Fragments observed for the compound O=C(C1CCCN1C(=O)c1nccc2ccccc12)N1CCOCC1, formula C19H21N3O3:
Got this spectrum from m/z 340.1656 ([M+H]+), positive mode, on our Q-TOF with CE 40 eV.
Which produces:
over 30%	128.050 [C9H6N+] 225.103 [C14H13N2O+]
5 to 30%	156.045 [C10H6NO+]
up to 5%	146.060
